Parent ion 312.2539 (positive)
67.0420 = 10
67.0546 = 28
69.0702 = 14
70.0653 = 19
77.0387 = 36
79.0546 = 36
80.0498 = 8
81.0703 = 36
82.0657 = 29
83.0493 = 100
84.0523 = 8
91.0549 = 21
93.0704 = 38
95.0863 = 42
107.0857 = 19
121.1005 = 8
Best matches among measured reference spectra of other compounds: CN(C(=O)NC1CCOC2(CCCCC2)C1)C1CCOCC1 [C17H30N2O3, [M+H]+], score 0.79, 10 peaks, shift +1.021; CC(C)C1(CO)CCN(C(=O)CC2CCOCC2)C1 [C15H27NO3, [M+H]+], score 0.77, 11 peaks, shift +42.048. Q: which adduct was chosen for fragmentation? [M+H]+. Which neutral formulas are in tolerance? C18H33NO3 (+1.9 ppm), C16H30FN5 (-6.1 ppm), C11H30FN7O2 (+6.8 ppm), C16H32F3NO (+9.7 ppm), C13H31F2N5O (-9.8 ppm). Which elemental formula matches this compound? C18H33NO3. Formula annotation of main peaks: 95.0863 C7H11+; 93.0704 C7H9+; 83.0493 C5H7O+. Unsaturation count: 3. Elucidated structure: C(C(=O)NCC1(O)CCOC1)C1CCC(C(C)(C)CC)CC1. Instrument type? Bruker timsTOF Pro 2. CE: 60 eV. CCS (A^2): 187.4.
